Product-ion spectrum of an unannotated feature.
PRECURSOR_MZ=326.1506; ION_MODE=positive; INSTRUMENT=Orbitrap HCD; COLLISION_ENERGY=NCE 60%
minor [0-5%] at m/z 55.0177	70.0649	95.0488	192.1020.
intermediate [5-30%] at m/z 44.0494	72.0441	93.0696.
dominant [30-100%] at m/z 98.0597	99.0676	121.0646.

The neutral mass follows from [M+H]+ as 326.1506 - 1.0073 = 325.1433 Da.
With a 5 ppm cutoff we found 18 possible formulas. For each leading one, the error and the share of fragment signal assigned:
C11H19N9OS 0.0 ppm, 100%
C15H20FN3O4 -1.4 ppm, 100%
C18H19N3O3 +2.1 ppm, 100%
C16H24NO4P -3.0 ppm, 100%
Parsimony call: C18H19N3O3 (+2.1 ppm, RDBE 11) beats C11H19N9OS, which covers the fragments equally but needs more heteroatom kinds.
Annotated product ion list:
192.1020 C11H14NO2+, loss of C7H6N2O
121.0646 C8H9O+, loss of C10H11N3O2
99.0676 C5H9NO+, loss of C13H11N2O2
98.0597 C5H8NO+, loss of C13H12N2O2
95.0488 C6H7O+, loss of C12H13N3O2
93.0696 C7H9+, loss of C11H11N3O3
72.0441 C3H6NO+, loss of C15H14N2O2
70.0649 C4H8N+, loss of C14H12N2O3
44.0494 C2H6N+, loss of C16H14N2O3
Suggested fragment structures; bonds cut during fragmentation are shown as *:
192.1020 *CCNC(=O)C(C)Oc1ccccc1
121.0646 *C(C)Oc1ccccc1
99.0676 *CCNC(=O)C(*)C
98.0597 *CCNC(=O)C(*)C
The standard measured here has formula C18H19N3O3 and structure CC(Oc1ccccc1)C(=O)NCCn1cc(-c2ccoc2)cn1.
